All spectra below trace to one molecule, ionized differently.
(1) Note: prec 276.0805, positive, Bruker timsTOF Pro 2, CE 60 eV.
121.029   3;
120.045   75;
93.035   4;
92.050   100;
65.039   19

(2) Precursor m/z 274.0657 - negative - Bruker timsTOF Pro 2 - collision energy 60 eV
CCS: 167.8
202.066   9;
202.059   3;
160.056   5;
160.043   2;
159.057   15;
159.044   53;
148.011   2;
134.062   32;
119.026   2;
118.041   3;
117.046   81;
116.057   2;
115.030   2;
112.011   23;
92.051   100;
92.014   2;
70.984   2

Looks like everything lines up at 275.0732 from 276.0805 as [M+H]+; 275.0730 from 274.0657 as [M-H]- neutral.
{"formula": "C13H13N3O2S", "fragments": "from the [M+H]+ precursor, 120.045 C7H6NO+, 92.050 C6H6N+", "smiles": "CC(=O)Nc1ccc(C(=O)Nc2ncc(C)s2)cc1", "name": "4-acetamido-N-(5-methyl-1,3-thiazol-2-yl)benzamide"}
